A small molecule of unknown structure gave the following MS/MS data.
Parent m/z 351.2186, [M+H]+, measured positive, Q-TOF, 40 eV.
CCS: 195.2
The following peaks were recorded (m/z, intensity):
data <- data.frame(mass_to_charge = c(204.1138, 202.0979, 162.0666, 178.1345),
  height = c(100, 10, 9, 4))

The [M+H]+ assignment implies a neutral mass of 351.2186 - 1.0073 = 350.2113 Da.
Taking C21H26N4O from the 27 candidates at 10 ppm (+1.9 ppm error, RDBE 11).
Fragment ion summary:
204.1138 C11H14N3O+, loss of C10H13N
202.0979 C11H12N3O+, loss of C10H15N
178.1345 C10H16N3+, loss of C11H11NO
162.0666 C8H8N3O+, loss of C13H19N
In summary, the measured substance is Cc1nc(N2CCCC2)ccc1NC(=O)NC1(C)Cc2ccccc2C1, of composition C21H26N4O.
